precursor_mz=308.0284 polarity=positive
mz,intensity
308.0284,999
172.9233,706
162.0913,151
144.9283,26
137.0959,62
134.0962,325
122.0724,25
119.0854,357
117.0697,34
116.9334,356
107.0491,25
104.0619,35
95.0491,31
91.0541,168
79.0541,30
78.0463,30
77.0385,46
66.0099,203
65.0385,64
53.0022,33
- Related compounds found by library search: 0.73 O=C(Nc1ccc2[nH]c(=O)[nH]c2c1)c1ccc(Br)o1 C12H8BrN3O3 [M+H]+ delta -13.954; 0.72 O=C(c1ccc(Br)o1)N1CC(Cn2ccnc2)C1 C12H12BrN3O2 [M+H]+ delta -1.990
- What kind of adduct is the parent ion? [M+H]+
- Determine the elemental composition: C14H14BrNO2
- Which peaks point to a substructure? 77.0385 = phenyl
- Any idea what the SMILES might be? Cc1cc(C)c(NC(=O)c2ccc(Br)o2)c(C)c1
- Molecule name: 5-bromo-N-mesityl-2-furamide
- Instrument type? Orbitrap ID-X, MSn scans merged into one pseudo-MS2
- Which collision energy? NCE 20/40/45/60 merged
